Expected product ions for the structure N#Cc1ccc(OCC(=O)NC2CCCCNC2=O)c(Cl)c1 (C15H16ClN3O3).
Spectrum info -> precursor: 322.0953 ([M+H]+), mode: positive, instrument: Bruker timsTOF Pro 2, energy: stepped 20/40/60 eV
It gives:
> 84.081: 1.00
> 322.095: 0.25
> 304.085: 0.20
> 169.098: 0.06
> 112.076: 0.06
> 102.034: 0.04
> 135.995: 0.03
> 141.103: 0.03
> 193.016: 0.03
> 100.018: 0.03
> 276.090: 0.03
> 166.004: 0.03
> 129.103: 0.03
> 113.108: 0.02
> 70.065: 0.02
CCS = 177.0
